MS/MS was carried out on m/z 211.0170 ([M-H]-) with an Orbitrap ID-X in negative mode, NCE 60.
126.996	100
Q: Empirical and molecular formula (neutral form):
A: C10H9ClO3
Q: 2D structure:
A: O=C(O)CC1OCc2cc(Cl)ccc21
